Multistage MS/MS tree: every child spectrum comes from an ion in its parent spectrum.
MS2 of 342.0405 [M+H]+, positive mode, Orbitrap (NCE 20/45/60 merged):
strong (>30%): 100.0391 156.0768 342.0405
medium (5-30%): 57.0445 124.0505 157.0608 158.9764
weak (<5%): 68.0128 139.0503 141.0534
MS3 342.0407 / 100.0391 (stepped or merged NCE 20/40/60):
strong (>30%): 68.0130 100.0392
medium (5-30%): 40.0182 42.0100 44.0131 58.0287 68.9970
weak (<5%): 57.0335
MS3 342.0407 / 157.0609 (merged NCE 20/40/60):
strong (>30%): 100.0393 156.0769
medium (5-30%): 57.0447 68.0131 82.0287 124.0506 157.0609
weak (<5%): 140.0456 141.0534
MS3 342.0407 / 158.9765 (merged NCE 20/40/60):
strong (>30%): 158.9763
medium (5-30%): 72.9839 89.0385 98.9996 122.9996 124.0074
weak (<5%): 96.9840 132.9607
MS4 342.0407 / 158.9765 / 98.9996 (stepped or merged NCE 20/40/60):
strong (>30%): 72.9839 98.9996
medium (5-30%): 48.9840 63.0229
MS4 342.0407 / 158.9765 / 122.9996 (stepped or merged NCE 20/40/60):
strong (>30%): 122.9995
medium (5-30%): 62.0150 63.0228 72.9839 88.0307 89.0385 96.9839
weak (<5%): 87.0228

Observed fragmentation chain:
C14H14Cl2N3O3+, minus C7H9N3O3 gives C7H5Cl2+, minus C2HCl gives C5H4Cl+
C14H14Cl2N3O3+, minus C7H9N3O3 gives C7H5Cl2+, minus ClH gives C7H4Cl+
{"formula": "C14H13Cl2N3O3", "smiles": "O=C(Cc1c(Cl)cccc1Cl)Nc1nc(OC)cc(OC)n1"}
